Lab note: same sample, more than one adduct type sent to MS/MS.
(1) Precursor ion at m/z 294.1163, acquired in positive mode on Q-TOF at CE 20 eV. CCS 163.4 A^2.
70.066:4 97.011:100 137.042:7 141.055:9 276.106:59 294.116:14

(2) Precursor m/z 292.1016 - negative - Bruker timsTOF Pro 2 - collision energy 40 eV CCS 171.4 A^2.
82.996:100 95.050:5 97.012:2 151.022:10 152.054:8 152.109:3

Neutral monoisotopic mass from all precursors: 293.1090 from 294.1163 as [M+H]+; 293.1089 from 292.1016 as [M-H]-.
Empirical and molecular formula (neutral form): C15H19NO3S. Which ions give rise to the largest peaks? from the [M-H]- precursor, 152.054 C8H10NS-, 151.022 C8H7OS-, 95.050 C6H7O-, 82.996 C4H3S-. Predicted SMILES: C=CCN(Cc1cccs1)C(=O)C1CCC(C(=O)O)C1. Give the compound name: rac-(1R,3S)-3-[(prop-2-en-1-yl)[(thiophen-2-yl)methyl]carbamoyl]cyclopentane-1-carboxylic acid.
